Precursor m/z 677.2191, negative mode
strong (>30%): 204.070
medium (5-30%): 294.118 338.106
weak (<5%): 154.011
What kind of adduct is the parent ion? [2M-H]-
exact_mass_neutral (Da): 339.1140
What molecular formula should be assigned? C16H21NO5S
What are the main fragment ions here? 338.106 C16H20NO5S-, 204.070 C8H14NO3S-
Identify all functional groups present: carboxylic acid; sulfonamide; benzene ring; morpholine
Proposed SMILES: Cc1ccc(S(=O)(=O)N2CC3(CCC3)OCC2C)cc1C(=O)O
Which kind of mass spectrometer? Bruker timsTOF Pro 2
CE: 60 eV
CCS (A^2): 245.6
